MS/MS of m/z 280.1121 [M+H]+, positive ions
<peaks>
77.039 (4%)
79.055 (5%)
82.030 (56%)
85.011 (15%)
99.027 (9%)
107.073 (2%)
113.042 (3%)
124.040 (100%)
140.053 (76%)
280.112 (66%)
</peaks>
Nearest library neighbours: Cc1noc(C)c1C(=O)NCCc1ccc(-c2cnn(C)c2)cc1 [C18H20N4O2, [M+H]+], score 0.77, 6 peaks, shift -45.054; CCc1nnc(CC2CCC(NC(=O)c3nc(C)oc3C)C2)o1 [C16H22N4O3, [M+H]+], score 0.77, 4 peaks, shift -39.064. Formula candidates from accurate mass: C13H17N3O2S (+2.4 ppm), C8H17F4N3OS (+7.1 ppm), C15H18ClNO2 (+7.9 ppm); 24 CHNOPSFCl formulas within 10 ppm. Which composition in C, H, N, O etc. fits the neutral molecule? C13H17N3O2S. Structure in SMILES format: Cc1noc(C)c1C(=O)NCc1nc(C(C)C)cs1. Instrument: Bruker timsTOF Pro 2. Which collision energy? stepped 20/40/60 eV. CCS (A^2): 166.3.
